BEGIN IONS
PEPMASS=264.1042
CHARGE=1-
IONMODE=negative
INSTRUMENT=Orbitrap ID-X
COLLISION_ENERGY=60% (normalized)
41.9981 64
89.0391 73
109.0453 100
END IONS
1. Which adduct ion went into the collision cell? [M-H]-
2. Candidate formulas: C14H16FNO3 (+0.2 ppm), C12H18F3NS (+1.0 ppm), C10H15N7S (+1.9 ppm), C11H17F2NO4 (-4.1 ppm), C17H15NO2 (+4.5 ppm); 10 CHNOPSFCl formulas within 5 ppm
3. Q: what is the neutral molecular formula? C14H16FNO3
4. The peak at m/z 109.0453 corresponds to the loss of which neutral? C7H9NO3
5. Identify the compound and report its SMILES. O=C(c1ccc(C)c(F)c1)N1CCC(C)(C(=O)O)C1
